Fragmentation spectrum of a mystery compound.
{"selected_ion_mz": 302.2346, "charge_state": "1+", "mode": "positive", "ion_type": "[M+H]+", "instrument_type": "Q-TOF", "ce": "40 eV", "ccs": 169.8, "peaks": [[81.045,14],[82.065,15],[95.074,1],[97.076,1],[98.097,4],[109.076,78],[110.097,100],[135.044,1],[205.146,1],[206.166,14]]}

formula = C17H27N5
smiles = CCn1ccnc1CN1CCCCC1Cn1nc(C)cc1C
name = 2-[(3,5-dimethyl-1H-pyrazol-1-yl)methyl]-1-[(1-ethyl-1H-imidazol-2-yl)methyl]piperidine
